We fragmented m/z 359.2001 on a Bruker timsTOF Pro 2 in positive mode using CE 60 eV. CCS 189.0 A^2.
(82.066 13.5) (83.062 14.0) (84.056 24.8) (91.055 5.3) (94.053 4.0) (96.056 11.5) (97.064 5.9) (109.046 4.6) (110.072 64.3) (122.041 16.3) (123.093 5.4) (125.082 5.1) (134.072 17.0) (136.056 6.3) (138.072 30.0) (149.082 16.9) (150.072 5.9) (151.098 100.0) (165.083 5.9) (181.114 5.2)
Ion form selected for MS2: [M+H]+
Candidate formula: C18H23FN6O
Parent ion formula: C18H24FN6O+
Q: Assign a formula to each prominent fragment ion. 149.082 C7H9N4+, 138.072 C8H9FN+, 134.072 C7H8N3+, 110.072 C5H8N3+, 84.056 C3H6N3+
Which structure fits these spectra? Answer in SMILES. Cc1nnc2n1CC(C(=O)N1CCN(c3ccccc3F)CC1)N(C)C2
